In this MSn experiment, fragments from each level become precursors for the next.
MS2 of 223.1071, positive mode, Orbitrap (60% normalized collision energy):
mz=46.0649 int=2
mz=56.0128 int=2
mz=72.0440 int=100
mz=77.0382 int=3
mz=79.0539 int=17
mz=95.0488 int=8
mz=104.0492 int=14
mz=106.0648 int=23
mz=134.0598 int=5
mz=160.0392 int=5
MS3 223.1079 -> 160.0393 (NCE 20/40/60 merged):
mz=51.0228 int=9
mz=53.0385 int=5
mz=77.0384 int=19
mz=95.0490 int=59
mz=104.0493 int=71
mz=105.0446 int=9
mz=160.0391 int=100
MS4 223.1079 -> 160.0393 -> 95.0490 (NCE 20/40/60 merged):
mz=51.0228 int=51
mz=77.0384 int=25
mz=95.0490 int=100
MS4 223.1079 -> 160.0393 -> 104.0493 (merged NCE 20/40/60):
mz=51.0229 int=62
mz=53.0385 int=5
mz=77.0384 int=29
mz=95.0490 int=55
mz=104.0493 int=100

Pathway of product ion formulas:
C11H15N2O3+ -(C2H9NO)-> C9H6NO2+ -(C2O2)-> C7H6N+
{"adduct": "[M+H]+", "formula": "C11H14N2O3", "smiles": "CN(C)C(=O)Nc1ccc(C)cc1C(=O)O"}
